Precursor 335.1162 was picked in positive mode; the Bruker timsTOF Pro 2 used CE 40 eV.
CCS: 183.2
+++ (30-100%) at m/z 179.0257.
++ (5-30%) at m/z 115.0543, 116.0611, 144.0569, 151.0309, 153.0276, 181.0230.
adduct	[M+H]+
formula	C17H19ClN2O3
smiles	c12ccc(Cl)cc1cc(C(C)NC(=O)C1CC(=O)N(CC)C1)o2
name	N-[1-(5-chloro-1-benzofuran-2-yl)ethyl]-1-ethyl-5-oxopyrrolidine-3-carboxamide
